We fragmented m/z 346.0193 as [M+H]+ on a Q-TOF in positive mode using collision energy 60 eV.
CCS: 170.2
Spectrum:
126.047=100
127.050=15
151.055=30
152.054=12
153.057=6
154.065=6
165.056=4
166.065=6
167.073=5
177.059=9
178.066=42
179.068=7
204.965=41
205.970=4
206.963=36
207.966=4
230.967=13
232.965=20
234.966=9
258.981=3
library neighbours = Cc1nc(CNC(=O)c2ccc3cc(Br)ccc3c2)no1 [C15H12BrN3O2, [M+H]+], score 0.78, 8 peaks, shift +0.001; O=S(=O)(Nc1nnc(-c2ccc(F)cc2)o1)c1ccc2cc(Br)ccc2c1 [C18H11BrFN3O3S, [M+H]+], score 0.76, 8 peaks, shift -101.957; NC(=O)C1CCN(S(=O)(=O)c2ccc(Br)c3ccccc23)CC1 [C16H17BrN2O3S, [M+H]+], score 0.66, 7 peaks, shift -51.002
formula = C15H12BrN3O2
fragments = 204.965 C10H6Br+; 126.047 C10H6+
smiles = CNC(=O)Cc1noc(-c2cc(Br)cc3ccccc23)n1
